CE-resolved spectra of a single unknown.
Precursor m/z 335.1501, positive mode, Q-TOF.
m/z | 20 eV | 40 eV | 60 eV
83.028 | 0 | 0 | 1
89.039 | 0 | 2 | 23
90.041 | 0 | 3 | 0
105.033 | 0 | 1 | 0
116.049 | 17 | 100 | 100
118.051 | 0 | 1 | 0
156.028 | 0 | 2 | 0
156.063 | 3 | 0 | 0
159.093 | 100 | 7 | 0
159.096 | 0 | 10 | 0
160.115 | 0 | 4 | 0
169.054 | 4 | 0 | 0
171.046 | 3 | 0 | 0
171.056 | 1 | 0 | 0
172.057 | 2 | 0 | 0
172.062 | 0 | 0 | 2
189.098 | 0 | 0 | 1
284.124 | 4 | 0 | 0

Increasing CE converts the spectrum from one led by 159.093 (C10H11N2+) to one led by 116.049 (C8H6N+).
Selected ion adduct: [M+H]+
Which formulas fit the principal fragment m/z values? 159.093 C10H11N2+; 116.049 C8H6N+; 89.039 C7H5+
Neutral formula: C19H18N4O2
Resolved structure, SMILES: COc1ccccc1-c1noc(CN(C)Cc2ccc(C#N)cc2)n1
What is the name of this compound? 4-[({[3-(2-methoxyphenyl)-1,2,4-oxadiazol-5-yl]methyl}(methyl)amino)methyl]benzonitrile
